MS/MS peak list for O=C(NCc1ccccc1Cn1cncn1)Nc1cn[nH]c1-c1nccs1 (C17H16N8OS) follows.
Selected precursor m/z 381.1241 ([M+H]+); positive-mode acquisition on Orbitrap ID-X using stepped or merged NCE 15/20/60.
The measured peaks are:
93.0698 (0.07) C7H9+; 110.0059 (0.05); 120.0808 (0.34) C8H10N+; 137.0168 (0.37); 167.0388 (0.12) C6H7N4S+; 172.0872 (0.09) C10H10N3+; 189.1136 (1.00) C10H13N4+; 193.0180 (0.87) C7H5N4OS+
